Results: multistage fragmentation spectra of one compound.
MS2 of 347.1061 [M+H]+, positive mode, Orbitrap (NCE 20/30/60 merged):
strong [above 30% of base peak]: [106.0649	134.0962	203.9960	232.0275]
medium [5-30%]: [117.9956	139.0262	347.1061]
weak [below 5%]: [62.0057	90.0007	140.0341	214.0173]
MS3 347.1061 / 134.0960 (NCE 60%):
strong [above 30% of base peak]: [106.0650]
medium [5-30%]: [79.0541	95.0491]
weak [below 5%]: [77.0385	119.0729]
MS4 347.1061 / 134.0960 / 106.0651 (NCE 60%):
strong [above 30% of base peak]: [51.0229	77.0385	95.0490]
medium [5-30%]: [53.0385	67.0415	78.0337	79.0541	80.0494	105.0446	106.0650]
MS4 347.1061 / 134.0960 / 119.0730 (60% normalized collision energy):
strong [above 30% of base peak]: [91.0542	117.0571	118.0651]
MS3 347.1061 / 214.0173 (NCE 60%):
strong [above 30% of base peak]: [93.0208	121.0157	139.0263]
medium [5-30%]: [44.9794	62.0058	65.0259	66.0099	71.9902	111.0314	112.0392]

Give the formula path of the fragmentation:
C17H19N2O4S+, minus C8H7NO4S gives C9H12N+, minus C2H4 gives C7H8N+
C17H19N2O4S+, minus C8H7NO4S gives C9H12N+, minus CH3 gives C8H9N+
C17H19N2O4S+, minus C9H11N gives C8H8NO4S+
- Composition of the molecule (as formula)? C17H18N2O4S
- Give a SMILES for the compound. CCS(=O)(=O)c1c[nH]c(=O)c(C(=O)N2CCCc3ccccc32)c1
